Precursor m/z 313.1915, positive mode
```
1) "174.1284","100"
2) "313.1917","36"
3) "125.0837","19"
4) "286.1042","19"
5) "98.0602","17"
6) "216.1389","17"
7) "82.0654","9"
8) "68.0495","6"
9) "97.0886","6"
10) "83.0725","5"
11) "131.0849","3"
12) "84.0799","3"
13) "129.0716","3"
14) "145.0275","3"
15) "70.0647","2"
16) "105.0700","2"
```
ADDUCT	[M+H-H2O]+
NEUTRAL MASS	330.1943
FORMULA	C19H26N2O3
FRAGMENTS	216.1389 C14H18NO+, 174.1284 C12H16N+, 125.0837 C7H11NO+, 98.0602 C5H8NO+, 82.0654 C5H8N+
SMILES	O=C1CCCC(CC(=O)N2CCC(c3ccccc3CO)CC2)N1
INSTRUMENT	Bruker timsTOF Pro 2
COLLISION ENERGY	20/40/60 eV combined
CCS	167.4
